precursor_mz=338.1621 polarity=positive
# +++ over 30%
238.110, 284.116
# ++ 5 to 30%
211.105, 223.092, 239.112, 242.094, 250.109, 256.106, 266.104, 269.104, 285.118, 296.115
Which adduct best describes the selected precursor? [M+H]+. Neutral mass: 337.1539. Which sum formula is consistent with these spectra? C18H19N5O2. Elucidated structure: Cc1nn(C)c2nc(C=Cc3ccnn3CC3CC3)cc(C(=O)O)c12. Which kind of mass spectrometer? Bruker timsTOF Pro 2. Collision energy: 40 eV. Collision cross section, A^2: 190.6.
